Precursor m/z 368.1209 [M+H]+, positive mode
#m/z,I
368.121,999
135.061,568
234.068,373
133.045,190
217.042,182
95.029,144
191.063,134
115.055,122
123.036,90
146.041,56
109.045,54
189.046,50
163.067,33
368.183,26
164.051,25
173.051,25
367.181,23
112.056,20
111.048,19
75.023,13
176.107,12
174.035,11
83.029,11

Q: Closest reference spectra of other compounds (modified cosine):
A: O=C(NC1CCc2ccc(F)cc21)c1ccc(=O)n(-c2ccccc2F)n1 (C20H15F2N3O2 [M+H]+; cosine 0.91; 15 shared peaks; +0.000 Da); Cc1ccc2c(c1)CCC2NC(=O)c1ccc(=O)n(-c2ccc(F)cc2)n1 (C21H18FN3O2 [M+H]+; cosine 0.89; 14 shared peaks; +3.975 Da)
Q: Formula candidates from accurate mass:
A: C20H15F2N3O2 (+1.1 ppm), C14H26Cl2F3NS (+5.8 ppm), C15H21F3NO4P (-6.6 ppm); 109 CHNOPSFCl formulas within 10 ppm
Q: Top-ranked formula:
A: C20H15F2N3O2
Q: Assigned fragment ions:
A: 234.068 C11H9FN3O2+, 217.042 C11H6FN2O2+, 189.046 C10H6FN2O+, 146.041 C9H5FN+, 133.045 C9H6F+, 115.055 C9H7+, 109.045 C7H6F+, 95.029 C6H4F+
Q: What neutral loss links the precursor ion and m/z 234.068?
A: C9H7F
Q: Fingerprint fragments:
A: 109.045 = fluorobenzyl
Q: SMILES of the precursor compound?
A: O=C(NC1CCc2cc(F)ccc21)c1ccc(=O)n(-c2ccc(F)cc2)n1
Q: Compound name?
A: N-(5-fluoro-2,3-dihydro-1H-inden-1-yl)-1-(4-fluorophenyl)-6-oxo-1,6-dihydropyridazine-3-carboxamide
Q: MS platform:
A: Bruker timsTOF Pro 2
Q: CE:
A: 20/40/60 eV combined
Q: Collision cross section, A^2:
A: 190.8
